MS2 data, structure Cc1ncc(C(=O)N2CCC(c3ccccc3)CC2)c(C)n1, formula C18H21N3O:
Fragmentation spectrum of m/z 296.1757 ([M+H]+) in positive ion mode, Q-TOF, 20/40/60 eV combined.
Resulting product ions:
strong (>30%): 135.056 [C7H7N2O+] 162.128 [C11H16N+] 296.176 [C18H22N3O+]
medium (5-30%): 94.029 107.061 [C6H7N2+] 137.071 [C7H9N2O+] 160.113 [C11H14N+]
CCS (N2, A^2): 180.0
